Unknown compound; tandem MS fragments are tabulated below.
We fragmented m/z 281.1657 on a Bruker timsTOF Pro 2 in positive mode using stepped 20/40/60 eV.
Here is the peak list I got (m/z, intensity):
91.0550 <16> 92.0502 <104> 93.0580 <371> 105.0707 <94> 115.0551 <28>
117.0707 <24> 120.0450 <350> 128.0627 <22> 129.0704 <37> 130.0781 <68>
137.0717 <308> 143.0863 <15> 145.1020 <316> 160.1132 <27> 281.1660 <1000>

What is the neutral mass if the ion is [M+H]+? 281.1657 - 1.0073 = 280.1584 Da.
Tolerance 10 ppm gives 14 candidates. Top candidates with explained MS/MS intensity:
C15H21FN2O2 -1.0 ppm, 100%
C10H22ClFN6 +2.0 ppm, 82%
C18H20N2O +3.1 ppm, 100%
C11H17FN8 +8.6 ppm, 63%
C15H24N2OS -9.0 ppm, 100%
Rather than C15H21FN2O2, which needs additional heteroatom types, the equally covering C18H20N2O is selected (+3.1 ppm, RDBE 10).
Working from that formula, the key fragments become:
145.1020 C11H13+, loss of C7H8N2O
137.0717 C7H9N2O+, loss of C11H12
130.0781 C10H10+, loss of C8H11N2O
120.0450 C7H6NO+, loss of C11H15N
105.0707 C8H9+, loss of C10H12N2O
93.0580 C6H7N+, loss of C12H14NO
92.0502 C6H6N+, loss of C12H15NO
Identified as C(C(=O)NC1CCCc2ccc(C)cc21)c1cccnc1 (molecular formula C18H20N2O).
